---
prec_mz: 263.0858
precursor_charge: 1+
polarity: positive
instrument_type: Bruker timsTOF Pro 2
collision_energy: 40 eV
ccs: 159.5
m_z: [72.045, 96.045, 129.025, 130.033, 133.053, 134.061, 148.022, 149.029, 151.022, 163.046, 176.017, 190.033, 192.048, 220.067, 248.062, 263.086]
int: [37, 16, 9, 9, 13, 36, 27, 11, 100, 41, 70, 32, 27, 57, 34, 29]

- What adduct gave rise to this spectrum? [M+H]+
- Chemical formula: C13H14N2O2S
- Deduced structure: c1cc(-c2ncc(C(=O)N(C)C)s2)ccc1OC
